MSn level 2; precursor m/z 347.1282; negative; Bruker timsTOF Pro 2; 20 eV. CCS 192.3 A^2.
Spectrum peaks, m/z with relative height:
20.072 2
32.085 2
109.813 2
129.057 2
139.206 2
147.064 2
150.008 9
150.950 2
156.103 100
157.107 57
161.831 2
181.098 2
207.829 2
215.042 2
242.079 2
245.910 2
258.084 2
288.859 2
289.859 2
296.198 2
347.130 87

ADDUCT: [M-H]-
FORMULA: C17H21ClN4O2
SMILES: CC1CCC(C(=O)O)C(C)N1Cc1cn(-c2ccc(Cl)cc2)nn1
